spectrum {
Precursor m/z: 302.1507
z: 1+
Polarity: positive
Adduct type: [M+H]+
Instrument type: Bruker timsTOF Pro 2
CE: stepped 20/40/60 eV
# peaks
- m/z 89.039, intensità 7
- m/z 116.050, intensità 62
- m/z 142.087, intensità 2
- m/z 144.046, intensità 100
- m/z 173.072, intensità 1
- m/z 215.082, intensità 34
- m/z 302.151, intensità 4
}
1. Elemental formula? C16H19N3O3
2. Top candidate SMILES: O=C(NCCC(=O)N1CCOCC1)c1cccc2[nH]ccc12
